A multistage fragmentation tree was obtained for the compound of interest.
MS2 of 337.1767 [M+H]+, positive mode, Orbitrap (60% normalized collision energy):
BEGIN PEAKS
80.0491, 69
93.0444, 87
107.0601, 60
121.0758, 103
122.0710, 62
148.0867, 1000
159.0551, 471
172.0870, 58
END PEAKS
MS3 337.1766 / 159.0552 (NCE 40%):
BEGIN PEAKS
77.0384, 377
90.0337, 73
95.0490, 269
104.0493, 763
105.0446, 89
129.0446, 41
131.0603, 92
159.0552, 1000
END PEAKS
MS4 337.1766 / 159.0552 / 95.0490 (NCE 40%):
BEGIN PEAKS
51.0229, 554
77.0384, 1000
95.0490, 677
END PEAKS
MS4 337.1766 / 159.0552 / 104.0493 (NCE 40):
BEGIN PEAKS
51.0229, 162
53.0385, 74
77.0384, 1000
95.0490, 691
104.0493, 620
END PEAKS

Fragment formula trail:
C18H21N6O+, minus C9H14N4 gives C9H7N2O+, minus C2HNO gives C7H6N+
1. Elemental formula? C18H20N6O
2. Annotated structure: Cc1ccc(N2CC(N(C)C(=O)c3nn(C)c4ccccc34)C2)nn1
